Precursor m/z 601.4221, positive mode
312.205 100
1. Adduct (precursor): [2M+Na]+
2. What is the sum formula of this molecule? C17H27N3O
3. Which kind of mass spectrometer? Bruker timsTOF Pro 2
4. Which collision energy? stepped 20/40/60 eV
5. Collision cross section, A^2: 257.5
